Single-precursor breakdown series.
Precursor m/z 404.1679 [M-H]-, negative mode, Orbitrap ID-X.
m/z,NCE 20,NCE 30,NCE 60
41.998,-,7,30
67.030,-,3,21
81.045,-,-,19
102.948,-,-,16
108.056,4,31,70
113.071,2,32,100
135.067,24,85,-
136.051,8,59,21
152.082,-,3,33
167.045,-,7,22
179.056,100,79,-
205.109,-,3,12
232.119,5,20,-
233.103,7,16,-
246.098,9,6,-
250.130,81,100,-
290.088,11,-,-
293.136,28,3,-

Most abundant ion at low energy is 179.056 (C7H7N4O2-); at high energy it is 113.071 (C5H9N2O-).
Which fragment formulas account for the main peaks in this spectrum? 293.136 C12H17N6O3-, 290.088 C12H12N5O4-, 250.130 C11H16N5O2-, 233.103 C11H13N4O2-, 179.056 C7H7N4O2-, 167.045 C7H7N2O3-, 113.071 C5H9N2O-, 108.056 C5H6N3-
Q: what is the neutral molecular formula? C17H23N7O5
Structure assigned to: Taltirelin
Structure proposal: CN1C(=O)CC(C(=O)NC(Cc2cnc[nH]2)C(=O)N2CCCC2C(N)=O)NC1=O
